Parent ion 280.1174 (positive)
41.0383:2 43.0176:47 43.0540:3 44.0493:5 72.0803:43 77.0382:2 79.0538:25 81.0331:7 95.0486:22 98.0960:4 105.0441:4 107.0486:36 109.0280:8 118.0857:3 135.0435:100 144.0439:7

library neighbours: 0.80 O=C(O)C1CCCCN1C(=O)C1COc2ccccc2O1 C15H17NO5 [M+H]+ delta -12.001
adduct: [M+H]+
candidate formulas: C8H18N5O4P (+1.7 ppm), C14H17NO5 (-2.0 ppm), C10H13F4N5 (-2.1 ppm), C9H17F4NO4 (+2.7 ppm), C15H18FNOS (+2.9 ppm); 7 CHNOPSFCl formulas within 5 ppm
formula: C14H17NO5
fragments: 135.0435 C8H7O2+, 72.0803 C4H10N+, 43.0176 C2H3O+
smiles: CCCN(CC(=O)O)C(=O)C1COc2ccccc2O1
instrument: Orbitrap ID-X
collision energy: NCE 60
